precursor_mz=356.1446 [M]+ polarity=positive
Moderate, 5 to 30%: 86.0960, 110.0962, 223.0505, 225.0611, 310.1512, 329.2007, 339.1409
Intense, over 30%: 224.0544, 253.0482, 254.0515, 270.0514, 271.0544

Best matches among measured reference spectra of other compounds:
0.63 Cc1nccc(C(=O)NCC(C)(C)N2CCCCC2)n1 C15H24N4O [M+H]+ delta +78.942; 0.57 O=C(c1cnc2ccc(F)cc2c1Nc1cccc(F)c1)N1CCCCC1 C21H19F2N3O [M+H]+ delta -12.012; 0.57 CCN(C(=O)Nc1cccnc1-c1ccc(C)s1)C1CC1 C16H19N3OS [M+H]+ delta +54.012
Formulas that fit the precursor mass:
C14H24N6OS2 (-0.4 ppm), C12H26FN4O3PS (+1.2 ppm), C16H19F3N4O2 (-2.4 ppm), C16H25ClN4OS (+3.9 ppm), C22H17FN4 (+4.0 ppm); 36 CHNOPSFCl formulas within 5 ppm
Candidate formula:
C16H19F3N4O2
Can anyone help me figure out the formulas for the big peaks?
339.1409 C16H18F3N4O+, 224.0544 C11H7F3N2+
Class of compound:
Organic nitrogen compounds > Organonitrogen compounds > Amines
Top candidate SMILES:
CC1CCN1c1nc(N2CC3C(CC(=O)O)C3C2)cc(C(F)(F)F)n1
Record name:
Ketohexokinase inhibitor 1
Instrument:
Orbitrap ID-X
Collision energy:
NCE 45
